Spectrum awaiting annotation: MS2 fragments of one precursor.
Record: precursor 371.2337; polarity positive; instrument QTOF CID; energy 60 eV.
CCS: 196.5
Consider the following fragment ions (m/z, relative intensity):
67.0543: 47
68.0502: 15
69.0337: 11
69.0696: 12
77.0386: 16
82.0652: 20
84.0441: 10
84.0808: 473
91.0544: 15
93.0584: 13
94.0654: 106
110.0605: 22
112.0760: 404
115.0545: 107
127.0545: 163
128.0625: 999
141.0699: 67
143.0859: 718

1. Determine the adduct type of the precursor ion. [M+H]+
2. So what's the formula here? C22H30N2O3
3. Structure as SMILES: CC(C)COC(=O)N1CCC(C(=O)N2CC3CCC2c2ccccc23)CC1
